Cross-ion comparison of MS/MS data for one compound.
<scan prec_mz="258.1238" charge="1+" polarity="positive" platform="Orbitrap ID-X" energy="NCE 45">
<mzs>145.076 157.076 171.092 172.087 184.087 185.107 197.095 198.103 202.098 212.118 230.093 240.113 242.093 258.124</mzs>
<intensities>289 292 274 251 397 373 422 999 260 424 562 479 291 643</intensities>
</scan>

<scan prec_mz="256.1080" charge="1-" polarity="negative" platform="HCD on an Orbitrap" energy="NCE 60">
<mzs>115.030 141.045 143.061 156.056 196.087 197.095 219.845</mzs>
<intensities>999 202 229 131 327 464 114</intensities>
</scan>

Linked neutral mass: 257.1165 from 258.1238 as [M+H]+, 257.1153 from 256.1080 as [M-H]-
Q: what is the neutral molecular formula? C14H15N3O2. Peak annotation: from the [M+H]+ precursor, 240.113 C14H14N3O+, 230.093 C12H12N3O2+, 212.118 C13H14N3+, 198.103 C12H12N3+, 197.095 C12H11N3+. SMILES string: C1CC1c1nn(C)c2nc(C3CC3)cc(C(=O)O)c12.
